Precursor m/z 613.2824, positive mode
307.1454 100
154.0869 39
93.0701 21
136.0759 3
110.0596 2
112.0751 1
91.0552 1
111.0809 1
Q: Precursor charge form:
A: [2M+H]+
Q: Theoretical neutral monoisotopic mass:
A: 306.1380
Q: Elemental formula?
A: C16H19FN2O3
Q: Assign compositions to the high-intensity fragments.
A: 307.1454 C16H20FN2O3+; 136.0759 C8H10NO+; 93.0701 C7H9+
Q: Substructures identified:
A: amide, alcohol, benzene ring, piperidine, pyrrolidine, aryl fluoride
Q: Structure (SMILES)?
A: Cc1cccc(NC(=O)C(=O)N2C3CCC2CC(O)C3)c1F
Q: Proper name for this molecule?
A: N-(2-fluoro-3-methylphenyl)-2-{3-hydroxy-8-azabicyclo[3.2.1]octan-8-yl}-2-oxoacetamide
Q: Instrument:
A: Bruker timsTOF Pro 2
Q: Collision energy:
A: 20/40/60 eV combined
Q: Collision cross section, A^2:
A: 242.4
